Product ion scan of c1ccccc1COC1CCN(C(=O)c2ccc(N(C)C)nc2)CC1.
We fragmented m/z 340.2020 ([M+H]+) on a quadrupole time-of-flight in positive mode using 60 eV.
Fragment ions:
dominant (> 30 %):
91.055 [C7H7+]; 121.077 [C7H9N2+]; 135.056 [C7H7N2O+]; 151.088 [C8H11N2O+]; 178.098 [C9H12N3O+]
intermediate (5–30 %):
78.035 [C5H4N+]; 80.051 [C5H6N+]; 106.030 [C6H4NO+]; 136.100 [C8H12N2+]; 149.072 [C8H9N2O+]; 149.108 [C9H13N2+]; 178.135 [C10H16N3+]
Ion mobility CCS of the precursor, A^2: 180.0
